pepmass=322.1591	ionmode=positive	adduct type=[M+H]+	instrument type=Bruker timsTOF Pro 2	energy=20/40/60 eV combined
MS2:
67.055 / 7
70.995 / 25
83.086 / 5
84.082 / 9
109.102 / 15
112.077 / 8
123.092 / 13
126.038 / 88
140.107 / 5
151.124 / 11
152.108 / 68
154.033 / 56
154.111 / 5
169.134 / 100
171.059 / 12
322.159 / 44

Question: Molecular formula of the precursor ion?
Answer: C16H24N3O2S+
Question: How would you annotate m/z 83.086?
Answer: C6H11+
Question: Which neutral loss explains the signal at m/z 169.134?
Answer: C7H7NOS
Question: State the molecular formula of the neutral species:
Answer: C16H23N3O2S
Question: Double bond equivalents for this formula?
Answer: 7
Question: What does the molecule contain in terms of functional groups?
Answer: thiazole
Question: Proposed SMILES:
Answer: CCc1nc(Cc2nc(C3CCOC3C(C)(C)C)no2)cs1
